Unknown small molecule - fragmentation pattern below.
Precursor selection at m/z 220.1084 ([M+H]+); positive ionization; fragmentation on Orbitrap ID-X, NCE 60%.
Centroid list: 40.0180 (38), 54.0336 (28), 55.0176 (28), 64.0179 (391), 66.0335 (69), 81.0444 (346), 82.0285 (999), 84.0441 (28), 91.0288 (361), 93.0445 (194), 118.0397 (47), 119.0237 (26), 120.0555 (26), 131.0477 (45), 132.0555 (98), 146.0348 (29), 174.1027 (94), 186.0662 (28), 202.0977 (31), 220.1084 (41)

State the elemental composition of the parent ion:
C11H14N3O2+
Label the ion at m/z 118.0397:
C6H4N3+
What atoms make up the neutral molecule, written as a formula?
C11H13N3O2
What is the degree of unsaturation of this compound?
7
Inferred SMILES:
CC(C)Cc1nnc2c(C(=O)O)cccn12
